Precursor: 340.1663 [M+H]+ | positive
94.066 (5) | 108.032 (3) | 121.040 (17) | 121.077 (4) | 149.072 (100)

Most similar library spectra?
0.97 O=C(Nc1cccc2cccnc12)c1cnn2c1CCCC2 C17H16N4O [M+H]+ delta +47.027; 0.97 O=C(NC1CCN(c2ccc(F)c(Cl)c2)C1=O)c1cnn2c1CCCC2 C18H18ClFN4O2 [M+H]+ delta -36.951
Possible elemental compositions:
C13H27Cl2N5O (-0.7 ppm), C19H21N3O3 (+2.2 ppm), C7H21F4N9S (+4.0 ppm), C14H27F2N3S2 (-7.1 ppm); 44 CHNOPSFCl formulas within 10 ppm
Identify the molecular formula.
C19H21N3O3
So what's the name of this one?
methyl 2-{4H,5H,6H,7H-pyrazolo[1,5-a]pyridine-3-carbonyl}-1,2,3,4-tetrahydroisoquinoline-3-carboxylate
2D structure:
COC(=O)C1Cc2ccccc2CN1C(=O)c1cnn2c1CCCC2
Instrument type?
Bruker timsTOF Pro 2
CE:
60 eV
Collision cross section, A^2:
179.2
